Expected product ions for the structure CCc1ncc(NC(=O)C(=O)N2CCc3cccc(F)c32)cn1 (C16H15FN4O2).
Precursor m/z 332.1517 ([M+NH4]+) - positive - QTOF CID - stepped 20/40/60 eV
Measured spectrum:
ion at 108.0454, 0.58
ion at 121.0040, 0.55
ion at 138.0308, 0.23
ion at 164.0464, 0.67
ion at 181.0727, 0.40
ion at 195.1300, 0.26
ion at 315.1259, 0.71
ion at 332.1522, 1.00
CCS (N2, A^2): 182.7
